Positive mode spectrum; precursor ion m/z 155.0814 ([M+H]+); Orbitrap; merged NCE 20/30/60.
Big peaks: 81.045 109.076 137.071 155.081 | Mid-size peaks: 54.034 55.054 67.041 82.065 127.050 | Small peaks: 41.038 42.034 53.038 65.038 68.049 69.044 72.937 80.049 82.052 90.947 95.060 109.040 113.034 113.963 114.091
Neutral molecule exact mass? 154.0742. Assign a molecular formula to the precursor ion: C7H11N2O2+. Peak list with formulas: 137.071 C7H9N2O+; 109.076 C6H9N2+; 81.045 C4H5N2+. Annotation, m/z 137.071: C7H9N2O+. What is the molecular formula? C7H10N2O2. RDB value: 4. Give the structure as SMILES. CC(Cc1cnc[nH]1)C(=O)O.
